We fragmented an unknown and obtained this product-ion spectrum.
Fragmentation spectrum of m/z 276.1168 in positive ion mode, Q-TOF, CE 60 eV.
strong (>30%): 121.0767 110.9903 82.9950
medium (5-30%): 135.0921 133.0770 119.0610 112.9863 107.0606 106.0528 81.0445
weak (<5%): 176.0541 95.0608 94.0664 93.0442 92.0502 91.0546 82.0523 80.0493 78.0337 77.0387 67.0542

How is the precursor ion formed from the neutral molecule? [M+H]+
Which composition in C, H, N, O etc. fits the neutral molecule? C14H17N3OS
Substructure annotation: amide; thiophene; imidazole
Annotation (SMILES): CN(CC1CCn2ccnc2C1)C(=O)c1ccsc1
